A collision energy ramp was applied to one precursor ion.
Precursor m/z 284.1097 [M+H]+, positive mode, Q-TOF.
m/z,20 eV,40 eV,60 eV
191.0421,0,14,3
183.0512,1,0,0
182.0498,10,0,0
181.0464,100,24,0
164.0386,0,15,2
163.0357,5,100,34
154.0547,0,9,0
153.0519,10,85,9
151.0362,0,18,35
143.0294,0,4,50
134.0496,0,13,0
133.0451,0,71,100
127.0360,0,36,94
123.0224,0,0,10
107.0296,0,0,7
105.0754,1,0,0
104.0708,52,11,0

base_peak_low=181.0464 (C10H7F2O+); base_peak_high=133.0451 (C9H6F+)
Assigned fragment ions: 181.0464 C10H7F2O+; 163.0357 C10H5F2+; 153.0519 C9H7F2+; 151.0362 C9H5F2+; 143.0294 C10H4F+; 133.0451 C9H6F+; 127.0360 C7H5F2+; 104.0708 C4H10NO2+. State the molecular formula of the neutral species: C14H15F2NO3. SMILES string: CCN(CC(=O)O)C(=O)C1CC1c1ccc(F)c(F)c1.
